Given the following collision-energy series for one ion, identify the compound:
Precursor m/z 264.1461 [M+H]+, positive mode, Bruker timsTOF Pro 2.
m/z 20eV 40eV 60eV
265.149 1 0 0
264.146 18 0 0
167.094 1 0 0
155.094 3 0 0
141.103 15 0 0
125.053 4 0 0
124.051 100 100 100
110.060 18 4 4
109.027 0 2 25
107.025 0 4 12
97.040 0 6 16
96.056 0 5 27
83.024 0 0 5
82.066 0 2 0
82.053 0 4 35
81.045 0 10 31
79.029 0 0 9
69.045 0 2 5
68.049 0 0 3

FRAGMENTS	141.103 C7H13N2O+, 124.051 C5H6N3O+, 110.060 C6H8NO+, 107.025 C5H3N2O+, 96.056 C4H6N3+, 82.053 C4H6N2+, 81.045 C4H5N2+
FORMULA	C12H17N5O2
SMILES	Cc1noc(C)c1CN(C)C(=O)Nc1cnn(C)c1
NAME	3-[(3,5-dimethyl-1,2-oxazol-4-yl)methyl]-3-methyl-1-(1-methyl-1H-pyrazol-4-yl)urea
